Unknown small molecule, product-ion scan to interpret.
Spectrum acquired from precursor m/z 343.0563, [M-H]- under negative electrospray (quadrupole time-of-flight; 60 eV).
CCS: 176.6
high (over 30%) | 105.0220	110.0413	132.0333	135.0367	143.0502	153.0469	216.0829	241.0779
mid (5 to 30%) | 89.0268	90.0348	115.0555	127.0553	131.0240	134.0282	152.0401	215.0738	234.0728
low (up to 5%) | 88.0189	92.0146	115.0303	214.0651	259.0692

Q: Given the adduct [M-H]-, what is the neutral mass? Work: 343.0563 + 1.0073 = 344.0636 Da.
Mass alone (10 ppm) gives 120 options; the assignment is C17H13FN2O3S, error +1.4 ppm, RDBE 12.
The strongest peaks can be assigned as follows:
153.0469 C7H6FN2O-, loss of C10H6O2S
135.0367 C7H4FN2-, loss of C10H8O3S
132.0333 C7H4N2O-, loss of C10H8FO2S
131.0240 C7H3N2O-, loss of C10H9FO2S
110.0413 C6H5FN-, loss of C11H7NO3S
90.0348 C6H4N-, loss of C11H8FNO3S
89.0268 C6H3N-, loss of C11H9FNO3S
Explained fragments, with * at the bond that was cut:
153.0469 *Nc1ccc(C(N)=O)cc1F
132.0333 *Nc1ccc(C(N)=O)cc1*
131.0240 *Nc1ccc(C(N)=O)cc1*
110.0413 *Nc1ccc(*)cc1F
Everything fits NC(=O)c1ccc(NS(=O)(=O)c2cccc3ccccc23)c(F)c1, a C17H13FN2O3S molecule.
